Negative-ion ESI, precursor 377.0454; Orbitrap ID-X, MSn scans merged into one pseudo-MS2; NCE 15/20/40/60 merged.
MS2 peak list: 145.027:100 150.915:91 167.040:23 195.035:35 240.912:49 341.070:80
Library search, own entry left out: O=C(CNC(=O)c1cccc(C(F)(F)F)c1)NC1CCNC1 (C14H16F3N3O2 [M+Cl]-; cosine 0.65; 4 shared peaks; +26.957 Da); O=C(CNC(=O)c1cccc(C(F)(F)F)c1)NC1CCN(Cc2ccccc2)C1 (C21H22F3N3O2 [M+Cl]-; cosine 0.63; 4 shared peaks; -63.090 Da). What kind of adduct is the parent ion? [M+Cl]-. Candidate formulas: C14H13F3N4OS (-0.6 ppm), C13H16Cl2N6O (-0.8 ppm), C10H19ClN4O5S (-1.4 ppm), C12H20Cl2N2O5 (+3.1 ppm), C19H18O2S2 (+3.4 ppm); 51 CHNOPSFCl formulas within 5 ppm. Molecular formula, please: C14H13F3N4OS. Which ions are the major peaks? 341.070 C14H12F3N4OS-, 195.035 C7H7N4OS-, 167.040 C6H7N4S-, 145.027 C7H4F3-. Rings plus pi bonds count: 9. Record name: N-[1-(5-Methyl-1,3,4-thiadiazol-2-yl)azetidin-3-yl]-2-(trifluoromethyl)benzamide. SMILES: Cc1nnc(N2CC(NC(=O)c3ccccc3C(F)(F)F)C2)s1.
